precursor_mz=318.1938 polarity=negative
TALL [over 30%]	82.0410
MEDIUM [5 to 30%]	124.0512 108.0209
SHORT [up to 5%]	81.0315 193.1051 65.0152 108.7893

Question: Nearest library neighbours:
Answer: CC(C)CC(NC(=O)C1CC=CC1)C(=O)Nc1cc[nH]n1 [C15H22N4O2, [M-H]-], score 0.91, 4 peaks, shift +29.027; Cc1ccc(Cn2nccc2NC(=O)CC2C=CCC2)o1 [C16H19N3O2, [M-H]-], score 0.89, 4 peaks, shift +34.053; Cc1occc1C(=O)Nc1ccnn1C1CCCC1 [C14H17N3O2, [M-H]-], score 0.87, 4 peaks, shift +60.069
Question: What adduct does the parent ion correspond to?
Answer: [M-H]-
Question: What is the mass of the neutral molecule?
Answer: 319.2008
Question: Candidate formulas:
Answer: C16H25N5O2 (+0.8 ppm), C16H33NOS2 (+2.3 ppm), C14H30N3O3P (-4.4 ppm), C11H25F4N5O (+4.9 ppm); 11 CHNOPSFCl formulas within 10 ppm
Question: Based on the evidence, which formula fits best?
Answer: C16H25N5O2
Question: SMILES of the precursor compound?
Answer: C(C)(=O)Nc1ccn(C2CCN(C(=O)NC3CCCC3C)C2)n1
Question: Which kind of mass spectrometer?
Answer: Bruker timsTOF Pro 2
Question: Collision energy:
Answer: 60 eV
Question: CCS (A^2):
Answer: 176.1
